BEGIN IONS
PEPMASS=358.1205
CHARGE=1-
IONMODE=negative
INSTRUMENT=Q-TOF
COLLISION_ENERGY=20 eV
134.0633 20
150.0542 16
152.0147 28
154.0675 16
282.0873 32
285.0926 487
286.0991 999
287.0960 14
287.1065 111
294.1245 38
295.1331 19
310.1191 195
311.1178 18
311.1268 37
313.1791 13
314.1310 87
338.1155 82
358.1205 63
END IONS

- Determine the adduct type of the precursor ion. [M-H]-
- What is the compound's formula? C18H18FN3O4
- Annotation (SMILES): CC(Oc1ccc(NC(=O)C2CCc3ncncc3C2)cc1F)C(=O)O
